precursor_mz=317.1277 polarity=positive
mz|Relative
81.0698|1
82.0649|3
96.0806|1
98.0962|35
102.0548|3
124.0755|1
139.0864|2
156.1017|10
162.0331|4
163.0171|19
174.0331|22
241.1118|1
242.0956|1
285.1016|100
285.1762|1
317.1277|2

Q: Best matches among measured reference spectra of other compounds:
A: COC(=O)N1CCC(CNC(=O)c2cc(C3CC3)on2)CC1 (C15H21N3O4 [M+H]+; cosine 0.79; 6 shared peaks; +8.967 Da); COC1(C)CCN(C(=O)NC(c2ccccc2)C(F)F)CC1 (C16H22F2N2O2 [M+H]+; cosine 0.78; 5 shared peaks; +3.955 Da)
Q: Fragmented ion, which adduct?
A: [M+H]+
Q: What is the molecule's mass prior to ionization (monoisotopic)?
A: 316.1205
Q: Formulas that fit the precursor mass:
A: C12H20N4O4S (-0.3 ppm), C17H20ClF3 (-0.4 ppm), C12H26ClO5P (-0.7 ppm), C10H22FN2O6P (+1.5 ppm); 25 CHNOPSFCl formulas within 5 ppm
Q: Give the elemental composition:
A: C12H20N4O4S
Q: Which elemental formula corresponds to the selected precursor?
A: C12H21N4O4S+
Q: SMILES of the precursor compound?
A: N1(C(=O)OC)CCC(CNS(=O)(=O)c2cn(C)cn2)CC1
Q: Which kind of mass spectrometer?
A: Orbitrap ID-X
Q: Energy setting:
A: NCE 30
